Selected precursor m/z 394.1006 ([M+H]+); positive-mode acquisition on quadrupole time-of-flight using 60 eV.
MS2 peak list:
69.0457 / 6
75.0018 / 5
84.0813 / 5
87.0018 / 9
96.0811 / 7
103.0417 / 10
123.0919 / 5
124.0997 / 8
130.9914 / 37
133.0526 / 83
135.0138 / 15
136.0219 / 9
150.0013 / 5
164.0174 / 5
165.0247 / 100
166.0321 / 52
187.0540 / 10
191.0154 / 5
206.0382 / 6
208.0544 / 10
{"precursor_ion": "C16H20N5O3S2+", "formula": "C16H19N5O3S2", "groups": "methoxy, aniline nitrogen, sulfonamide, benzene ring, imidazole", "smiles": "COc1cccc(-c2nsc(NS(=O)(=O)c3cn(CC(C)C)cn3)n2)c1"}
